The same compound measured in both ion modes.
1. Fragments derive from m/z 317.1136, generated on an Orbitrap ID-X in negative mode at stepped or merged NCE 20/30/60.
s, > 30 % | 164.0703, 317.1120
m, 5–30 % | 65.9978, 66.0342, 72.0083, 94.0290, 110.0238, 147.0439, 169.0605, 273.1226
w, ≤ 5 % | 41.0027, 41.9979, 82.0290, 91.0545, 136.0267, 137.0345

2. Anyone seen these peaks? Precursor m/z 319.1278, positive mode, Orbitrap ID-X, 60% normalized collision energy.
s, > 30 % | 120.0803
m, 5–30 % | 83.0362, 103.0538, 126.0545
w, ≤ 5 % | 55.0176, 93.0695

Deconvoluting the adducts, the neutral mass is 318.1209 from 317.1136 as [M-H]-; 318.1205 from 319.1278 as [M+H]+.
Formula: C16H18N2O5
Fragments: from the [M-H]- precursor, 273.1226 C15H17N2O3-, 164.0703 C9H10NO2-, 147.0439 C9H7O2-, 110.0238 C5H4NO2-, 72.0083 C2H2NO2-
Smiles: COc1cc(CCC(=O)NC(Cc2ccccc2)C(=O)O)on1
